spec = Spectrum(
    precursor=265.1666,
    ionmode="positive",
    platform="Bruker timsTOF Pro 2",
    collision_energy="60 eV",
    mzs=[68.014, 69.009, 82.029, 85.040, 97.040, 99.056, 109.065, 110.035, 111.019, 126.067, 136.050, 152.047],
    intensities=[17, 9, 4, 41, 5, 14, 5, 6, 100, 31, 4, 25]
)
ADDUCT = [M+H]+
FORMULA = C13H20N4O2
SMILES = C(C1CC1)N(CCC)C(=O)Nc1cc(OC)ncn1
